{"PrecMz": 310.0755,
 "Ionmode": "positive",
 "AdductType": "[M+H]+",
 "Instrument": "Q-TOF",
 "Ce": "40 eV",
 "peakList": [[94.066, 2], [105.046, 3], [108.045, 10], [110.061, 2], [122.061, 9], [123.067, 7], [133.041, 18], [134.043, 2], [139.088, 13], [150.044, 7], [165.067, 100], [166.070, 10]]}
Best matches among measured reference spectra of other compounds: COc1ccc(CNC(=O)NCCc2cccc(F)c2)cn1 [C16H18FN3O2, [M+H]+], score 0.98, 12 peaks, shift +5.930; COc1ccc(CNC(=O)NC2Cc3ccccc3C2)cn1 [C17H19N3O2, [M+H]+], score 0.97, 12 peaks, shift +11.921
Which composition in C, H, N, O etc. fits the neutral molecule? C14H13ClFN3O2
Precursor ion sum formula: C14H14ClFN3O2+
How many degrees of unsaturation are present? 9
Moieties: methoxy, urea, benzene ring, pyridine, aryl fluoride, aryl chloride
Molecular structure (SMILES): C(NC(=O)Nc1ccc(F)cc1Cl)c1ccc(OC)nc1
